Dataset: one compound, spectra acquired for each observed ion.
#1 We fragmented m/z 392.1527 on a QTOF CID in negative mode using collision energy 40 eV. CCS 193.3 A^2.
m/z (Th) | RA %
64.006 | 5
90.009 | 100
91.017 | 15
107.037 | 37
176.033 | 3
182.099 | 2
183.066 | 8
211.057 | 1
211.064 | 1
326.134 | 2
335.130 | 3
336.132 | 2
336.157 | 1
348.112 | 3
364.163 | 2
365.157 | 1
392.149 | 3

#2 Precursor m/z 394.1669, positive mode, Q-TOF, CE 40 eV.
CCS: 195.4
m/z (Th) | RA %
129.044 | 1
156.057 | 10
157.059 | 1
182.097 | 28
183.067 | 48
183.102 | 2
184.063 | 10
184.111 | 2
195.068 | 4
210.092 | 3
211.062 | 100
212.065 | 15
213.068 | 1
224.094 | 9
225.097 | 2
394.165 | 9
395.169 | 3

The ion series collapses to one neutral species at 393.1600 from 392.1527 as [M-H]-, 393.1596 from 394.1669 as [M+H]+.
Question: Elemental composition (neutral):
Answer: C24H19N5O
Question: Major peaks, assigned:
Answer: from the [M-H]- precursor, 107.037 C4H3N4-, 90.009 C4N3-, 64.006 C3N2-
Question: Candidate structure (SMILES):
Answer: CN(C(=O)c1cccc(-n2ncc(C#N)c2N)c1)c1ccc(-c2ccccc2)cc1
